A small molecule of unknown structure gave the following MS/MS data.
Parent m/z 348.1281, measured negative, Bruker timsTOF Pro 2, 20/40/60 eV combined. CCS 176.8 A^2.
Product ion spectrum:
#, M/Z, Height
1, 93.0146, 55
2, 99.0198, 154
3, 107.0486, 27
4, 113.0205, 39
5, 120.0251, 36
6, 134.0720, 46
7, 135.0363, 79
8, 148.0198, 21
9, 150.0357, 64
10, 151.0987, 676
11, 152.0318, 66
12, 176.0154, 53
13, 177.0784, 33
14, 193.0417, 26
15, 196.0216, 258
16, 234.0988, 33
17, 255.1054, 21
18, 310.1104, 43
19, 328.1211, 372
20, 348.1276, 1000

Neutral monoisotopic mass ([M-H]-): 348.1281 + 1.0073 = 349.1354 Da
At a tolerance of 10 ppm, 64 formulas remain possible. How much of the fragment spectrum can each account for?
C17H21FN3O2P -0.5 ppm, 95%
C16H17F2N5O2 +1.0 ppm, 98%
C14H22F2N3O3P -3.7 ppm, 97%
C11H20FN7O3S +6.1 ppm, 97%
Parsimony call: C16H17F2N5O2 (+1.0 ppm, RDBE 10) beats C14H22F2N3O3P, which covers the fragments equally but needs more heteroatom kinds.
Given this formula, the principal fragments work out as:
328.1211 C16H15FN5O2-, loss of hydrogen fluoride (FH)
196.0216 C9H4F2NO2-, loss of C7H12N4
152.0318 C8H4F2N-, loss of C8H12N4O2
151.0987 C7H11N4-, loss of C9H5F2NO2
150.0357 C8H5FNO-, loss of C8H11FN4O
99.0198 C3H3N2O2-, loss of C13H13F2N3
93.0146 C6H2F-, loss of C10H14FN5O2
Substructures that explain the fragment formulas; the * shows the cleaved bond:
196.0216 *C(=O)CNC(=O)c1ccc(F)cc1F
151.0987 *N1CCCCC1c1nc[nH]n1
Candidate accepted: O=C(NCC(=O)N1CCCCC1c1nc[nH]n1)c1ccc(F)cc1F, C16H17F2N5O2.
